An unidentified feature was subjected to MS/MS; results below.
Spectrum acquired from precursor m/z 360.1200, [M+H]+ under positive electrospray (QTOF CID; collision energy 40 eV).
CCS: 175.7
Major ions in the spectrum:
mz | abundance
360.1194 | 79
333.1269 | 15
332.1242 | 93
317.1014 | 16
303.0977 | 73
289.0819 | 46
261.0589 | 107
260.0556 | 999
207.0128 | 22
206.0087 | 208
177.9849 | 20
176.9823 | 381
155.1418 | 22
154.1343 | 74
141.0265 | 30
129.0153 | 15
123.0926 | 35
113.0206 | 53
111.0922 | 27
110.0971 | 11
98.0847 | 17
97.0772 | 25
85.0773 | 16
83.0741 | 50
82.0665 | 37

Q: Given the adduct [M+H]+, what is the neutral mass? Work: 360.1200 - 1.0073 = 359.1127 Da.
Searched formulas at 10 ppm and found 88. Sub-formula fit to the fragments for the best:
C18H21N3OS2 +0.3 ppm, 94%
C10H17N9O4S +0.8 ppm, 95%
C15H19F2N3O3S +3.4 ppm, 99%
C11H18FN9S2 +4.6 ppm, 95%
In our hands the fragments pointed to C15H19F2N3O3S: +3.4 ppm, RDBE 7.
Here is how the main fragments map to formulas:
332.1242 C14H20F2N3O2S+, loss of carbon monoxide (CO)
303.0977 C13H17F2N2O2S+, loss of C2H3NO
260.0556 C11H12F2NO2S+, loss of C4H8N2O
206.0087 C7H6F2NO2S+, loss of C8H14N2O
176.9823 C6H3F2O2S+, loss of C9H17N3O
154.1343 C8H16N3+, loss of C7H4F2O3S
113.0206 C6H3F2+, loss of C9H17N3O3S
Possible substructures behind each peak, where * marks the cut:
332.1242 *CNCCN(*)C1CCCN(S(=O)(=O)c2cc(F)ccc2F)C1
303.0977 *CCN(*)C1CCCN(S(=O)(=O)c2cc(F)ccc2F)C1
260.0556 *C1CCCN(S(=O)(=O)c2cc(F)ccc2F)C1
176.9823 *S(=O)(=O)c1cc(F)ccc1F
Identification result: 1-[1-(2,5-difluorobenzenesulfonyl)piperidin-3-yl]piperazin-2-one (C15H19F2N3O3S) with SMILES O=C1CNCCN1C1CCCN(S(=O)(=O)c2cc(F)ccc2F)C1.
Other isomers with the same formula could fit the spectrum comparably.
